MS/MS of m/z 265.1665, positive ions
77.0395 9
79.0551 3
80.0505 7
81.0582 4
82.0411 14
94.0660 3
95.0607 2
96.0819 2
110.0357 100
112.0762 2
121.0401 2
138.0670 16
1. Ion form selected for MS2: [M+H]+
2. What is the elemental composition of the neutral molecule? C13H20N4O2
3. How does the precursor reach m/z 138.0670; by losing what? C7H13NO
4. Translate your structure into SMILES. CCn1cc(NC(=O)N2CC=C(COC)CC2)cn1
5. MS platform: Bruker timsTOF Pro 2
6. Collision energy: 60 eV
7. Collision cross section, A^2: 172.0
